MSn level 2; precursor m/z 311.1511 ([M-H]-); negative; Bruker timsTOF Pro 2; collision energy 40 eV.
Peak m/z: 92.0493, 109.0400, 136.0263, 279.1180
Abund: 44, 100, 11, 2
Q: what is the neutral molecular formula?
C17H20N4O2
What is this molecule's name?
N-(3-hydroxypyridin-2-yl)-1-[(pyridin-3-yl)methyl]piperidine-2-carboxamide
Give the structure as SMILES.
O=C(Nc1ncccc1O)C1CCCCN1Cc1cccnc1
